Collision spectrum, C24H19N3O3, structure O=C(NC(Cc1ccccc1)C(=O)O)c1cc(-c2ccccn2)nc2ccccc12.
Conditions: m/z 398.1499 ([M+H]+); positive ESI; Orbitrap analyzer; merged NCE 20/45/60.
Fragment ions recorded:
large (over 30%) | 205.0757 [C14H9N2+],206.0835 [C14H10N2+],233.0708 [C15H9N2O+],398.1504 [C24H20N3O3+]
medium (5 to 30%) | 91.0539 [C7H7+],92.0572,207.0918 [C14H11N2+],234.0914,235.0945,238.0733,251.0812,324.1493 [C22H18N3+],352.1442 [C23H18N3O+],354.1599 [C23H20N3O+]
small (up to 5%) | 250.0970 [C15H12N3O+],297.1384
